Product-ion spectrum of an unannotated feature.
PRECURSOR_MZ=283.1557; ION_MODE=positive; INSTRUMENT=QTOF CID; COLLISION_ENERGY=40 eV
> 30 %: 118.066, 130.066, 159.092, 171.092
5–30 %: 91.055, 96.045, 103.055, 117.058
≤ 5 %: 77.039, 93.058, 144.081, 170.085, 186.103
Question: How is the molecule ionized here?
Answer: [M+H]+
Question: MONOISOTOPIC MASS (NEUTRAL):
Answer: 282.1481
Question: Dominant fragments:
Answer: 186.103 C11H12N3+, 171.092 C11H11N2+, 159.092 C10H11N2+, 96.045 C5H6NO+
Question: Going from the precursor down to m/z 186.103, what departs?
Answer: C5H7NO
Question: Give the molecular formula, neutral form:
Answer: C16H18N4O
Question: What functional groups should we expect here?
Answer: secondary amine; benzene ring; imidazole
Question: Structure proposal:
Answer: c1onc(C)c1CNCc1cnc(C)n1-c1ccccc1
Question: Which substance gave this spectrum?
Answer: [(3-methyl-1,2-oxazol-4-yl)methyl][(2-methyl-1-phenyl-1H-imidazol-5-yl)methyl]amine
